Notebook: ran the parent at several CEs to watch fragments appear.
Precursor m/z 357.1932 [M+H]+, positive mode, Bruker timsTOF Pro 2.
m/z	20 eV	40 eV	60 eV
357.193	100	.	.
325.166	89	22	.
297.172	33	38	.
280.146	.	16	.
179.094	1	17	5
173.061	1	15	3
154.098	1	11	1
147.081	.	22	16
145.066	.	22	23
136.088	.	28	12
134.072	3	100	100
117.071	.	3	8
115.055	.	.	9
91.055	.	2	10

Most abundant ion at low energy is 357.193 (C19H25N4O3+); at high energy it is 134.072 (C7H8N3+).
- For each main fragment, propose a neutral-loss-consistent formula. 325.166 C18H21N4O2+, 297.172 C17H21N4O+, 280.146 C17H18N3O+, 179.094 C8H11N4O+, 173.061 C11H9O2+, 154.098 C7H12N3O+, 147.081 C10H11O+, 145.066 C10H9O+
- Provide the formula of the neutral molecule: C19H24N4O3
- 2D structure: COCc1nc2n(n1)CC(NC(=O)C1CCc3ccc(OC)cc31)CC2
